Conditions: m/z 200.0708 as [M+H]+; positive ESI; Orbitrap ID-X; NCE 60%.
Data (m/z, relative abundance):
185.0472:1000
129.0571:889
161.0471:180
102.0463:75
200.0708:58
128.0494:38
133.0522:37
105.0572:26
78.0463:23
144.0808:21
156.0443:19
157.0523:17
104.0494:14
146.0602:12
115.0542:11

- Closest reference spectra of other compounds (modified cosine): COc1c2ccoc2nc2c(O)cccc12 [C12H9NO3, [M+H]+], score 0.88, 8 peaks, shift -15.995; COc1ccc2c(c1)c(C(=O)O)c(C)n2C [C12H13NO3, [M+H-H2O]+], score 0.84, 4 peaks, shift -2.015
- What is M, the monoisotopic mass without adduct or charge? 199.0633
- Empirical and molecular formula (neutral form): C12H9NO2
- Give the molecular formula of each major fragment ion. 185.0472 C11H7NO2+
- Classification: Organoheterocyclic compounds > Quinolines and derivatives > Furanoquinolines
- What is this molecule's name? Dictamnine
- Give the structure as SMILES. COc1c2ccccc2nc2occc12
- Documented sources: Dictamnus dasycarpus, Ruta graveolens, Dictamnus albus, Zanthoxylum simulans, among others
